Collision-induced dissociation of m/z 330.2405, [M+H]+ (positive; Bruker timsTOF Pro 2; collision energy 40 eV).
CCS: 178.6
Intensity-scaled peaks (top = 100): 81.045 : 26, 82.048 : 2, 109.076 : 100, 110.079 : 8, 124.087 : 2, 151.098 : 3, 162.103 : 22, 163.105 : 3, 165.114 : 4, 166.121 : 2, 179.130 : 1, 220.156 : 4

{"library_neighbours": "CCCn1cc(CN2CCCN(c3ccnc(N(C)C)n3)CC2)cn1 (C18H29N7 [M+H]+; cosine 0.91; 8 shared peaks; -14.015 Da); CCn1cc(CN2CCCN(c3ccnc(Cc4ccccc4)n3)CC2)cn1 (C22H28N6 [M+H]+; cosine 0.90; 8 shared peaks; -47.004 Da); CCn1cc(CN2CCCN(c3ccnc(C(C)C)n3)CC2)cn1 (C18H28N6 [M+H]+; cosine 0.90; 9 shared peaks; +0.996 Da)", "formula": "C17H27N7", "precursor_ion": "C17H28N7+", "fragments": "220.156 C11H18N5+, 165.114 C8H13N4+, 162.103 C9H12N3+, 109.076 C6H9N2+, 81.045 C4H5N2+", "name": "4-{4-[(1-ethyl-1H-pyrazol-4-yl)methyl]-1,4-diazepan-1-yl}-N,N-dimethylpyrimidin-2-amine", "smiles": "CCn1cc(CN2CCCN(c3ccnc(N(C)C)n3)CC2)cn1"}
